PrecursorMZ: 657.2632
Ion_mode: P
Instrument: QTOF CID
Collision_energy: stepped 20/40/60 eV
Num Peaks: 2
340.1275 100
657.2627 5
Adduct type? [2M+Na]+
From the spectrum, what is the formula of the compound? C16H19N3O4
Report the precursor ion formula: C32H38N6NaO8+
Annotate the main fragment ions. 340.1275 C16H19N3NaO4+
